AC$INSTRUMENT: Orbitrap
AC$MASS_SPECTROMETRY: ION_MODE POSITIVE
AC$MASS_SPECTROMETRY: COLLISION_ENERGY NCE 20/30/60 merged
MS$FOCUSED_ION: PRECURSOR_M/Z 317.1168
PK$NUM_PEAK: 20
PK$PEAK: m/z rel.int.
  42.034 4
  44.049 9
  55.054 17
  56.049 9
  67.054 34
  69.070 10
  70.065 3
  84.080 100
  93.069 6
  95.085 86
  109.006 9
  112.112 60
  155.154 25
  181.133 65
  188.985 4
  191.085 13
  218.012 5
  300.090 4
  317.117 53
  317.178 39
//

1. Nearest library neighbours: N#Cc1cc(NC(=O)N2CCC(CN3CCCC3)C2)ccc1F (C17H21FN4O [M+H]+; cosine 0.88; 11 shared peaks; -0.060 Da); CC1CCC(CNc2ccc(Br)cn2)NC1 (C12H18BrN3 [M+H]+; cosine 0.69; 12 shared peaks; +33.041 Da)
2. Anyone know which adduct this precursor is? [M+H]+
3. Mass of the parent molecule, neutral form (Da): 316.1093
4. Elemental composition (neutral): C13H20N2O5S
5. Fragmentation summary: 112.112 C7H14N+, 95.085 C7H11+, 84.080 C5H10N+, 67.054 C5H7+, 55.054 C4H7+
6. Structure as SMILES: COC(=O)c1coc(S(=O)(=O)NC2CCCCC2CN)c1
7. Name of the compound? methyl 5-{[2-(aminomethyl)cyclohexyl]sulfamoyl}furan-3-carboxylate
